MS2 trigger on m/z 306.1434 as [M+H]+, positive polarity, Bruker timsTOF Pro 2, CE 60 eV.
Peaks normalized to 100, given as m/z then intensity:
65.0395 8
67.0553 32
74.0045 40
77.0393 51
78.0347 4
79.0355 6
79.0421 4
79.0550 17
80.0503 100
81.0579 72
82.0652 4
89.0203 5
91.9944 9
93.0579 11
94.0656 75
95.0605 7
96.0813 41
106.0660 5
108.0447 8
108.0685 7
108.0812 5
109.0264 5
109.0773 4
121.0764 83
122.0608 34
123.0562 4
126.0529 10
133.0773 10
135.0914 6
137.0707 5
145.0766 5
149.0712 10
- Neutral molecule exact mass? 305.1351
- Composition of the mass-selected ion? C13H19F3N3O2+
- Fragment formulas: 149.0712 C8H9N2O+, 135.0914 C8H11N2+, 126.0529 C4H7F3N+, 121.0764 C7H9N2+, 109.0264 C4H4F3+, 95.0605 C5H7N2+, 79.0355 C3H5F2+, 77.0393 C3H6FO+
- Which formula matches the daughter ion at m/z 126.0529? C4H7F3N+
- Which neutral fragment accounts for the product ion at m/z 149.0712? C5H10F3NO
- Formula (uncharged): C13H18F3N3O2
- What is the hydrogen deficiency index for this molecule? 5
- Functional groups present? amide, alcohol, pyrimidine, trifluoromethyl
- SMILES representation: Cc1ncc(C(=O)NCC(C)(O)C(F)(F)F)c(C(C)C)n1
